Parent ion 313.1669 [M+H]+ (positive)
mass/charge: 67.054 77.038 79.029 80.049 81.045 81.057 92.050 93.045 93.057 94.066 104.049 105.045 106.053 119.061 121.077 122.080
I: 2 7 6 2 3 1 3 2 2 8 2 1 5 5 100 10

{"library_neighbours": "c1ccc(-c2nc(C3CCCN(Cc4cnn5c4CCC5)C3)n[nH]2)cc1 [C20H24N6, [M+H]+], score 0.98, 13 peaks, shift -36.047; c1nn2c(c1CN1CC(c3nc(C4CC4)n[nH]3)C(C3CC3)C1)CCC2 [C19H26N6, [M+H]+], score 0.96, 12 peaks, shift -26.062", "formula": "C17H20N4O2", "diagnostic_ions": "77.038 = phenyl", "smiles": "COCCc1ccc2oc(NCc3cnn4c3CCC4)nc2c1", "name": "5-(2-methoxyethyl)-N-({4H,5H,6H-pyrrolo[1,2-b]pyrazol-3-yl}methyl)-1,3-benzoxazol-2-amine", "instrument": "Bruker timsTOF Pro 2", "collision_energy": "60 eV", "ccs": "177.7"}
